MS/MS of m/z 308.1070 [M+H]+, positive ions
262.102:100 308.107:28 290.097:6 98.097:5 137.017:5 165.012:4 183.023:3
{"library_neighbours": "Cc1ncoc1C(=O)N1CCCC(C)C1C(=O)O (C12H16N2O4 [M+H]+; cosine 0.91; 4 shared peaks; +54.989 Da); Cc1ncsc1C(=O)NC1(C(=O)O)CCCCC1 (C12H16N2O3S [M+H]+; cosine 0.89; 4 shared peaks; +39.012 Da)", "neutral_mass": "307.0991", "formula": "C14H17N3O3S", "precursor_ion": "C14H18N3O3S+", "fragments": "290.097 C14H16N3O2S+, 262.102 C13H16N3OS+, 165.012 C7H5N2OS+, 137.017 C6H5N2S+, 98.097 C6H12N+", "neutral_losses": "H2O (water) to 290.097; CH2O2 (formic acid (or H2O + CO)) to 262.102", "smiles": "O=C(Cc1cn2ccsc2n1)NC1(C(=O)O)CCCCC1", "instrument": "Bruker timsTOF Pro 2", "collision_energy": "20 eV", "ccs": "171.2"}
